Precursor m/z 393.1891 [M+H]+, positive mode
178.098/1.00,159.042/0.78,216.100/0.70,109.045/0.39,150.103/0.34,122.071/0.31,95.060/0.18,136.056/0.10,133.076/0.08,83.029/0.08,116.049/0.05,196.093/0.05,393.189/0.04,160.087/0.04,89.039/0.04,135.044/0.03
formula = C20H23F3N4O
fragments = 216.100 C11H13F3N+; 178.098 C9H12N3O+; 159.042 C8H6F3+
smiles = NCC1CCCn2ncc(C(=O)N(Cc3ccccc3C(F)(F)F)C3CC3)c21
instrument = Orbitrap ID-X, MSn scans merged into one pseudo-MS2
collision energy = merged NCE 20/30/40/60
